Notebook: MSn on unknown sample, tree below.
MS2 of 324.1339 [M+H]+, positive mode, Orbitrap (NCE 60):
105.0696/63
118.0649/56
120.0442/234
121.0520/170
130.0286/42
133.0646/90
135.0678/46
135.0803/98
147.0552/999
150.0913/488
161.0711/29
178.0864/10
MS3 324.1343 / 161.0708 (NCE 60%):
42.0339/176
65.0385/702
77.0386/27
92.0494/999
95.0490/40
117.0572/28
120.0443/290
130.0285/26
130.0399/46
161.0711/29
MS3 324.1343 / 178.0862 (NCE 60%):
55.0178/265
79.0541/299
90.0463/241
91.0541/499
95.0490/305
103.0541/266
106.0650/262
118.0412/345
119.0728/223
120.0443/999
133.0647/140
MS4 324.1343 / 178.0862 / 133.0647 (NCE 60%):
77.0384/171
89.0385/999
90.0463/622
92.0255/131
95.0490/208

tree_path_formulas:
C18H18N3O3+, minus C9H9NO2 gives C9H9N2O+
C18H18N3O3+, minus C8H6N2O gives C10H12NO2+, minus CH3NO gives C9H9O+
Question: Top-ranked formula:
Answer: C18H17N3O3
Question: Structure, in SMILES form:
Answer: COc1ccccc1NC(=O)C(C)n1cnc2ccccc2c1=O
